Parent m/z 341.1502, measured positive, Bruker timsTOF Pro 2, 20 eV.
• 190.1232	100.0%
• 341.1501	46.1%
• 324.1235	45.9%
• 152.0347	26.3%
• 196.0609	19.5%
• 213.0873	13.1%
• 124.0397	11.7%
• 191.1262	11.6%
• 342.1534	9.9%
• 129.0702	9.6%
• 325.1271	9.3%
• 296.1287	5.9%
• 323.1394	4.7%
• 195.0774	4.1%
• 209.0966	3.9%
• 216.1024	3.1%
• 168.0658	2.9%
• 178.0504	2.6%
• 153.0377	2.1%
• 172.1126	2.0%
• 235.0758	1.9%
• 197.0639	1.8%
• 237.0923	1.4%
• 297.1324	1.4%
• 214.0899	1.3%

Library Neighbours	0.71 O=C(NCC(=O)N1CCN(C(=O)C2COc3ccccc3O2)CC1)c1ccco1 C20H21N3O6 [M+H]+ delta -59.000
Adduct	[M+H]+
Neutral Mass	340.1423
Candidate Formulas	C12H26ClN4O3P (-0.5 ppm), C19H20N2O4 (+1.8 ppm), C16H24ClF3O2 (+3.6 ppm), C11H25ClN6O2S (-5.6 ppm), C9H22Cl2N10 (+6.8 ppm); 60 CHNOPSFCl formulas within 10 ppm
Formula	C19H20N2O4
Fragments	324.1235 C19H18NO4+; 296.1287 C18H18NO3+; 213.0873 C9H13N2O4+; 196.0609 C9H10NO4+; 190.1232 C12H16NO+; 152.0347 C7H6NO3+; 129.0702 C10H9+; 124.0397 C6H6NO2+
Smiles	c1coc(CC(N)=O)c1C(=O)N1CCOC2(CCc3ccccc32)C1
